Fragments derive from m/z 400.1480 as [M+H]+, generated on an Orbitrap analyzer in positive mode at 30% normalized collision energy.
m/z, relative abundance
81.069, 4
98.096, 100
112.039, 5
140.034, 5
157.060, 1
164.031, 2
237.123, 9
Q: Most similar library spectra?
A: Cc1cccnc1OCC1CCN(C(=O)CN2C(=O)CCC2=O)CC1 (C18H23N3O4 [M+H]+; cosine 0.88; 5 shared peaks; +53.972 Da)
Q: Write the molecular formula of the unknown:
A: C18H20F3N3O4
Q: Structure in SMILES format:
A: O=C(CN1C(=O)CCC1=O)N1CCC(COc2cccc(C(F)(F)F)n2)CC1
